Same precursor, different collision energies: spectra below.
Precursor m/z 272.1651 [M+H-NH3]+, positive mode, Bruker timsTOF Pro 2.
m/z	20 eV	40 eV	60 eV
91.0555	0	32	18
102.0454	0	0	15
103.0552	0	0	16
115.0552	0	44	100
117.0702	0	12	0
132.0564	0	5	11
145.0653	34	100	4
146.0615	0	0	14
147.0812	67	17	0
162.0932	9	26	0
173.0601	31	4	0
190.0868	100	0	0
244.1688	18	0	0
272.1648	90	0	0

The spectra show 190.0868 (C11H12NO2+) as the strongest signal at low energy, with 115.0552 (C9H7+) taking its place at high energy.
- Formula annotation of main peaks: 244.1688 C16H22NO+; 190.0868 C11H12NO2+; 173.0601 C11H9O2+; 162.0932 C10H12NO+; 147.0812 C10H11O+; 146.0615 C9H8NO+; 145.0653 C10H9O+; 132.0564 C9H8O+
- Formula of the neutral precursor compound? C17H24N2O2
- Compound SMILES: COc1cccc2c1CCC2(N)C(=O)NC1CCCCC1
